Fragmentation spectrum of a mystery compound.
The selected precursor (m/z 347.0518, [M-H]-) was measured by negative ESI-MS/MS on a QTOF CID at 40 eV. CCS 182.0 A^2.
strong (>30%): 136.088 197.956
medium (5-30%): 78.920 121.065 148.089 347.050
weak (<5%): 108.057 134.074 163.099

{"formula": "C15H17BrN4O", "smiles": "C1(c2n[nH]c(C)n2)CCN(C(=O)c2ccc(Br)cc2)CC1"}
